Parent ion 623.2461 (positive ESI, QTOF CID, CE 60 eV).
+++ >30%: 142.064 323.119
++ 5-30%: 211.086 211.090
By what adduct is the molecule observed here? [2M+Na]+. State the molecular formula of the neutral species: C14H18F2N2O3. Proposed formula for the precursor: C28H36F4N4NaO6+. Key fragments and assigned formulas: 211.086 C8H13FN2NaO2+; 142.064 C5H10FNNaO+. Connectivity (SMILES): C(=O)(NCCOc1ccccc1F)N1CC(F)CC1CO. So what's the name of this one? 4-fluoro-N-[2-(2-fluorophenoxy)ethyl]-2-(hydroxymethyl)pyrrolidine-1-carboxamide.
